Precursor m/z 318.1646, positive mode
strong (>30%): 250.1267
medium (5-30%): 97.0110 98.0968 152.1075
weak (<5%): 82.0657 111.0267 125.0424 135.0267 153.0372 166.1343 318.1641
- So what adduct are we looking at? [M+H]+
- Possible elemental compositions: C14H24FN3O2S (0.0 ppm), C12H26F2NO4P (+1.8 ppm), C17H23N3OS (+3.6 ppm); 30 CHNOPSFCl formulas within 10 ppm
- What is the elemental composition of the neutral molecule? C17H23N3OS
- Assign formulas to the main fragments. 250.1267 C14H20NOS+; 152.1075 C9H14NO+; 98.0968 C6H12N+
- Translate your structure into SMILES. O=C(CCCc1cccs1)N1CCCCC1Cn1cccn1
- Which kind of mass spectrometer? Bruker timsTOF Pro 2
- Collision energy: stepped 20/40/60 eV
- CCS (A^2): 169.6
